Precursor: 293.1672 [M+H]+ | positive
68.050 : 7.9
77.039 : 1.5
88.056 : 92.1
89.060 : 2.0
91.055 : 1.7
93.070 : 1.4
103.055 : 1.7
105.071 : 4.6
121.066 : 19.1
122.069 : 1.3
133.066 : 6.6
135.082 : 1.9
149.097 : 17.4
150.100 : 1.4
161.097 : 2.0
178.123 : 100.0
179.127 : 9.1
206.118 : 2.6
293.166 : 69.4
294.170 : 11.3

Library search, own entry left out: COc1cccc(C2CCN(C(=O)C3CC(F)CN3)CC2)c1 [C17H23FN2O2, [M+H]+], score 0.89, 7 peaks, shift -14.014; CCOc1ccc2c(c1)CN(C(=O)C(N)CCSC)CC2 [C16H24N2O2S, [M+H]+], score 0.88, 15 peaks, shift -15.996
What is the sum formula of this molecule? C16H21FN2O2
Identify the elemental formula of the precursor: C16H22FN2O2+
Fragment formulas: 88.056 C4H7FN+, 68.050 C4H6N+
Double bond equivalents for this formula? 7
What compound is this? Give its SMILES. N1(C(=O)C2CC(F)CN2)CCc2ccc(OCC)cc2C1
MS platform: Bruker timsTOF Pro 2
Energy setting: stepped 20/40/60 eV
Collision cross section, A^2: 175.5
